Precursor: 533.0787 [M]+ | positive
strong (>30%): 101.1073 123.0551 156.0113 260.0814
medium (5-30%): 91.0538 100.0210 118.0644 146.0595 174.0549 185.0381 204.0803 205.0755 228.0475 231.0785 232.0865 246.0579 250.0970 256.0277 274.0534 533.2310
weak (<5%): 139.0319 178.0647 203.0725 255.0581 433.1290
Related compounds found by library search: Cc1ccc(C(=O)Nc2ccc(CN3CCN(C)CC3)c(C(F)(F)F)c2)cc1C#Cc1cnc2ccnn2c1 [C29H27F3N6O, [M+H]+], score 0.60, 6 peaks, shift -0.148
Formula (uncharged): C22H21N4O8S2+
Which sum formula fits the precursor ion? C22H21N4O8S2+
Fragment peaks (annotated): 174.0549 C10H8NO2+; 156.0113 C6H6NO2S+; 123.0551 C6H7N2O+
Diagnostic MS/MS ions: 91.0538 = benzyl/tropylium
Which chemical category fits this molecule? Organoheterocyclic compounds > Lactams > Beta lactams
Resolved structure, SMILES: NC(=O)c1cc[n+](CC2=C(C(=O)O)N3C(=O)C(NC(=O)C(c4ccccc4)S(=O)(=O)O)C3SC2)cc1
Compound: cefsulodin
Instrument: Orbitrap ID-X
Collision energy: stepped or merged NCE 20/30/60
